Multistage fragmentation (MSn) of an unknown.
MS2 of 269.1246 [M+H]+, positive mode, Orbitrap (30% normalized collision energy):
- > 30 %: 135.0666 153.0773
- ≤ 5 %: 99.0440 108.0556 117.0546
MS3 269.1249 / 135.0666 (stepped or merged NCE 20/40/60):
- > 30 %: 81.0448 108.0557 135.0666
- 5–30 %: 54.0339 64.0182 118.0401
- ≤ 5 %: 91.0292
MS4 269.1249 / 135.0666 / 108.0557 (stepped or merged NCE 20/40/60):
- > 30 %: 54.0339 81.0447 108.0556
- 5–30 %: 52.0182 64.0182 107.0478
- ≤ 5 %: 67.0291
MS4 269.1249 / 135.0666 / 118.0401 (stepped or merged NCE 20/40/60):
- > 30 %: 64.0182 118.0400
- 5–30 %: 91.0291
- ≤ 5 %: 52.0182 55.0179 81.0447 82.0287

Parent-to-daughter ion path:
C11H17N4O4+, minus C5H10O4 gives C6H7N4+, minus CHN gives C5H6N3+
C11H17N4O4+, minus C5H10O4 gives C6H7N4+, minus H3N gives C6H4N3+
{"formula": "C11H16N4O4", "class": "Organoheterocyclic compounds > Imidazodiazepines", "name": "pentostatin", "smiles": "OCC1OC(n2cnc3c2NC=NCC3O)CC1O"}
